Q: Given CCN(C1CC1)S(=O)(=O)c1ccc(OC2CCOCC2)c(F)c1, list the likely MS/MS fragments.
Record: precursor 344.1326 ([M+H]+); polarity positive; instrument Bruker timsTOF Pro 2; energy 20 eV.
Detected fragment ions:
158.9922 999 C6H4FO2S+
344.1328 915 C16H23FNO4S+
84.0811 845 C5H10N+
174.9869 357 C6H4FO3S+
85.0890 294 C5H11N+
259.0444 199 C11H12FO4S+
85.0652 115 C5H9O+
70.0655 79 C4H8N+
260.0746 59 C11H15FNO3S+
